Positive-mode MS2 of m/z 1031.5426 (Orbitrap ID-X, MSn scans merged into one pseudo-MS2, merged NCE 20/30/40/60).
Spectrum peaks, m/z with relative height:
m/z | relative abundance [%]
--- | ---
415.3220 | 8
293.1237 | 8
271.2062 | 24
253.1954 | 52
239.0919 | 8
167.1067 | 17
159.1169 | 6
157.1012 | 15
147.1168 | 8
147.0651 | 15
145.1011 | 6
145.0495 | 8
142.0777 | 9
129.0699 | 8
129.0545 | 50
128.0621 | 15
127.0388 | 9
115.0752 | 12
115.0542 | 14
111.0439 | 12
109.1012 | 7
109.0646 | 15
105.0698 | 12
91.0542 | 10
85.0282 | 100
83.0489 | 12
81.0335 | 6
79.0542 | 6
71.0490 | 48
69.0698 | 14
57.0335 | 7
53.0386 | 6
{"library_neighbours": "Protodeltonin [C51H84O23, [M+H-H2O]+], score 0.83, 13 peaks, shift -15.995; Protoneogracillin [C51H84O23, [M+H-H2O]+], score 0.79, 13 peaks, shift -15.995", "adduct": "[M+H-H2O]+", "formula": "C51H84O22", "class": "Steroids and steroid derivatives / Steroidal glycosides", "np_class": "Terpenoids > Steroids > Furostane steroids", "name": "Protodioscin", "smiles": "CC(CCC1(O)OC2CC3C4CC=C5CC(OC6OC(CO)C(OC7OC(C)C(O)C(O)C7O)C(O)C6OC6OC(C)C(O)C(O)C6O)CCC5(C)C4CCC3(C)C2C1C)COC1OC(CO)C(O)C(O)C1O", "reported_from": "Tribulus terrestris, Trigonella foenum-graecum and others"}
